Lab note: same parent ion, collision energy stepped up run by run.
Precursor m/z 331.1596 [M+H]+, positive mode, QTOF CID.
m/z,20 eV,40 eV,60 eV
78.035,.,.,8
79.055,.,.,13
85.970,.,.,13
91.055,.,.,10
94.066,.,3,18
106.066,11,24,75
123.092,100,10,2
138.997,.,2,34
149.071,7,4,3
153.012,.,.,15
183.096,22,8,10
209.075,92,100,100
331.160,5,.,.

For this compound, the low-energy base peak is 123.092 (C7H11N2+) and the high-energy base peak is 209.075 (C10H13N2OS+).
fragments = 209.075 C10H13N2OS+, 183.096 C9H15N2S+, 153.012 C6H5N2OS+, 138.997 C5H3N2OS+, 123.092 C7H11N2+, 106.066 C7H8N+, 94.066 C6H8N+
formula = C17H22N4OS
smiles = O=C(NCCc1ccccn1)Nc1nc2c(s1)CCCCCC2
